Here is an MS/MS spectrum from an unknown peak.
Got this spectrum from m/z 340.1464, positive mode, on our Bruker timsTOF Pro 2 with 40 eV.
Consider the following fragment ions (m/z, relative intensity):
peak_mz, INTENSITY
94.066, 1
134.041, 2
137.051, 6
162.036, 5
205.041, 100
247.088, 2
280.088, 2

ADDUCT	[M+H]+
FORMULA	C19H18FN3O2
SMILES	CC(C)n1[nH]c(-c2ccc(F)cc2)c(C(=O)Nc2ccccc2)c1=O
